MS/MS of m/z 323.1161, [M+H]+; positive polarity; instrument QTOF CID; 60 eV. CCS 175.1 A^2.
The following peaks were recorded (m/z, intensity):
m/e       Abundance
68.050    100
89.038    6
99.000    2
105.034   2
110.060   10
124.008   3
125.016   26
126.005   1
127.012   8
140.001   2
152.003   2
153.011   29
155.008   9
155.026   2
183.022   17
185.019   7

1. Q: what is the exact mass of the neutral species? 322.1084
2. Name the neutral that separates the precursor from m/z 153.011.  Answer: C8H14N2O2
3. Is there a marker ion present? 125.016 = chlorobenzyl, 105.034 = benzoyl
4. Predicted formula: C16H19ClN2O3
5. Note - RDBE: 8
6. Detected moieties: ester; methoxy; tertiary amine; benzene ring; aryl chloride
7. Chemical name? methyl 4-chloro-3-({[(3,5-dimethyl-1,2-oxazol-4-yl)methyl](methyl)amino}methyl)benzoate
8. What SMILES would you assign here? COC(=O)c1ccc(Cl)c(CN(C)Cc2c(C)noc2C)c1
